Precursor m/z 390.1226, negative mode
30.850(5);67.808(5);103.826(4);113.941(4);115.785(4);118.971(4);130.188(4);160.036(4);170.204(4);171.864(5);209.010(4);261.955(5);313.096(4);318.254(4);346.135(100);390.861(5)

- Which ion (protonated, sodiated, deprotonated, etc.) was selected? [M-H]-
- Exact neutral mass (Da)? 391.1299
- Formulas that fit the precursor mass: C19H22ClN3O4 (0.0 ppm), C20H23ClFN3S (+3.5 ppm), C11H23ClFN5O7 (+7.3 ppm), C18H17N9S (-7.4 ppm); 128 CHNOPSFCl formulas within 10 ppm
- Deduce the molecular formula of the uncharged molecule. C19H22ClN3O4
- Structure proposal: CCC(NC(=O)c1ccn(C2CCOCC2)n1)(C(=O)O)c1ccc(Cl)cc1
- MS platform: Bruker timsTOF Pro 2
- CE: stepped 20/40/60 eV
- Collision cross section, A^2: 281.9
